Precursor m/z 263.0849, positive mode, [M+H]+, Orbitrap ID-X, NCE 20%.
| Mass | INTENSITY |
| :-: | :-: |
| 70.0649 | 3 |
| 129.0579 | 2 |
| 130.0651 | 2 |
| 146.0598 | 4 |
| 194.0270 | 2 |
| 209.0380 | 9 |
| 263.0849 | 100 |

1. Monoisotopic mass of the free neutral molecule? 262.0776
2. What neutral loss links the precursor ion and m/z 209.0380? C4H6
3. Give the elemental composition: C13H14N2O2S
4. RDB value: 8
5. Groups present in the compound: sulfonamide; benzene ring; pyridine
6. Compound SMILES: O=S(=O)(NCC1CC1)c1ccc2ncccc2c1
